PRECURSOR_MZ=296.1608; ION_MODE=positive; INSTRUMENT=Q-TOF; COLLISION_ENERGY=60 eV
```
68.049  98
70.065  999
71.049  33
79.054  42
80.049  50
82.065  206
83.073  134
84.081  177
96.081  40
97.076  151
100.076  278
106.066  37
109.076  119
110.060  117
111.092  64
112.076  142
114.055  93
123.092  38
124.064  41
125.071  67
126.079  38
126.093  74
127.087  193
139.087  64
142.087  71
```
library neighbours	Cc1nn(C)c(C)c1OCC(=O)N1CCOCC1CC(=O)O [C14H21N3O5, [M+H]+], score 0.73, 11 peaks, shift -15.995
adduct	[M+H]+
neutral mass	295.1532
formula	C14H21N3O4
diagnostic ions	70.065 = pyrrolinium (proline/pyrrolidine immonium)
smiles	Cc1nn(C)c(C)c1OCC(=O)N1CCCC1CC(=O)O
